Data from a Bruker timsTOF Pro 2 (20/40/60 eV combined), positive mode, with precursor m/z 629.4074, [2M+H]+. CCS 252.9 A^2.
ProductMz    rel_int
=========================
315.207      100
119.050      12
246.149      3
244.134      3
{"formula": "C19H26N2O2", "fragments": "315.207 C19H27N2O2+, 119.050 C8H7O+", "smiles": "C1CCCN1Cc1cccc(C(=O)N2CCC3(CCOC3)C2)c1"}
